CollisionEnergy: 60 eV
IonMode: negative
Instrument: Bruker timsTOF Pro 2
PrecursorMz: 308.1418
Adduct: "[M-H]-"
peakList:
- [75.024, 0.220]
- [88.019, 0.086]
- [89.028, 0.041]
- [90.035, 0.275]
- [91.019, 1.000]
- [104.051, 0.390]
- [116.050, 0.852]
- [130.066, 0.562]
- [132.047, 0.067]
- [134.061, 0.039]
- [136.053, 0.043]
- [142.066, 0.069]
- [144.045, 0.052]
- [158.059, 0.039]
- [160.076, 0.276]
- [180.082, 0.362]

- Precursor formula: C15H19FN3O3-
- Peak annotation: 160.076 C10H10NO-, 142.066 C10H8N-, 130.066 C9H8N-, 116.050 C8H6N-, 104.051 C7H6N-, 90.035 C6H4N-, 88.019 C6H2N-, 75.024 C6H3-
- m/z 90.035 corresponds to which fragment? C6H4N-
- Precursor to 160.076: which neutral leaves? C5H9FN2O2
- Write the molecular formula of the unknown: C15H20FN3O3
- What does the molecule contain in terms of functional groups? amide, aniline nitrogen, benzene ring, morpholine, aryl fluoride
- What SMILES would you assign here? CC(=O)NCCNC(=O)c1ccc(N2CCOCC2)c(F)c1
